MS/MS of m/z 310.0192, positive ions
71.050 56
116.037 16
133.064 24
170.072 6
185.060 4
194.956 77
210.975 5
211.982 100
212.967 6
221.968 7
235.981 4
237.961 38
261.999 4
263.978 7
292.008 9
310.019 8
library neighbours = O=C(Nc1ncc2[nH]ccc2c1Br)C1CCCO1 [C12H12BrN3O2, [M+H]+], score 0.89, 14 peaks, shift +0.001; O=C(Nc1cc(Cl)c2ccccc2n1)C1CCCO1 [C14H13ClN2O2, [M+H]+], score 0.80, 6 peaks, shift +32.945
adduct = [M+H]+
formula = C12H12BrN3O2
precursor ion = C12H13BrN3O2+
fragments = 292.008 C12H11BrN3O+; 263.978 C10H7BrN3O+; 237.961 C8H5BrN3O+; 221.968 C8H5BrN3+; 211.982 C7H7BrN3+; 194.956 C7H4BrN2+; 116.037 C7H4N2+; 71.050 C4H7O+
groups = amide, pyridine, aryl bromide
smiles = O=C(Nc1cc(Br)c2cc[nH]c2n1)C1CCCO1
instrument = Bruker timsTOF Pro 2
collision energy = 40 eV
ccs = 160.8
